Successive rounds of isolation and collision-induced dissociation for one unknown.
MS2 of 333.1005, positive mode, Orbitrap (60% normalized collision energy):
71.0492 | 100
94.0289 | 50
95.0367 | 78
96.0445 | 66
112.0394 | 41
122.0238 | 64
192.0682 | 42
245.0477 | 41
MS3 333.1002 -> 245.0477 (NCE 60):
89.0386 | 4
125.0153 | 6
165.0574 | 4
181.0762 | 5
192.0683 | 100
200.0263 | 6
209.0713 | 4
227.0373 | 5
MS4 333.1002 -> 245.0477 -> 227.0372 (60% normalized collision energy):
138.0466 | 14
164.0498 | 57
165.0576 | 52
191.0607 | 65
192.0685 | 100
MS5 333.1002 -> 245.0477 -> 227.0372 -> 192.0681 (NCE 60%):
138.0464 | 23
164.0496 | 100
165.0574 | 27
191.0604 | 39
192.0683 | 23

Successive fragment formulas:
C17H18ClN2O3+ -(C4H8O2)-> C13H10ClN2O+ -(H2O)-> C13H8ClN2+ -(Cl)-> C13H8N2+
How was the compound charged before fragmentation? [M+H]+
Determine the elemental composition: C17H17ClN2O3
Tentative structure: Cc1ccc(Cl)cc1NC(=O)c1ccnc(OC2CCOC2)c1
